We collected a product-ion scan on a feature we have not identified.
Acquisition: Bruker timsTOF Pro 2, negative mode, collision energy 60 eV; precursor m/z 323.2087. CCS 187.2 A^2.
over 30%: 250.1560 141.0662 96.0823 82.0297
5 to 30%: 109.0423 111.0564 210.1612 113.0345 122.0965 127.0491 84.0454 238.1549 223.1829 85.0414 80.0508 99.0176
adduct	[M-H]-
neutral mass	324.2161
fragments	250.1560 C13H20N3O2-, 141.0662 C6H9N2O2-, 109.0423 C5H5N2O-, 96.0823 C6H10N-, 82.0297 C4H4NO-
formula	C16H28N4O3
groups	imide; secondary amine; urea; piperidine
smiles	CN1C(=O)CCC(NC(=O)NC2CC(C)(C)NC(C)(C)C2)C1=O
